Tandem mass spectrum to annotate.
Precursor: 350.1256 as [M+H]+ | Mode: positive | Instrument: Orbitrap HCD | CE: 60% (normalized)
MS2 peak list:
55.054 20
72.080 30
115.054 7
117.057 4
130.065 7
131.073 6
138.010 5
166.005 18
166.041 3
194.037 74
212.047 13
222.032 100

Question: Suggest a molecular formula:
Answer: C17H20ClN3O3
Question: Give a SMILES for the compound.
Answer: CC1(C)CNC(=O)CN1C(=O)c1cc(N2CCCC2=O)ccc1Cl
